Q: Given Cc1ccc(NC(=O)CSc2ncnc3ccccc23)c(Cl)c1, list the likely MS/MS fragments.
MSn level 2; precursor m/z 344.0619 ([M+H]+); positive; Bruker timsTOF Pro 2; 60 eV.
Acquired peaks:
91.054 36
117.058 29
118.053 29
118.065 35
129.045 31
144.069 100
154.043 28
163.033 58
Collision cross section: 182.5
